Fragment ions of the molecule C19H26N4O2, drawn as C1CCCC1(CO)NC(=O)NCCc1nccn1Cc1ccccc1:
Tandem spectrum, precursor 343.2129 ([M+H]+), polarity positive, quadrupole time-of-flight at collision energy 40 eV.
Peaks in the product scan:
**big peaks [over 30%]** 91.055	228.114
**mid-size peaks [5 to 30%]** 173.108	202.135
**small peaks [up to 5%]** 83.061	185.108
Ion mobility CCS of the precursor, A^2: 186.3
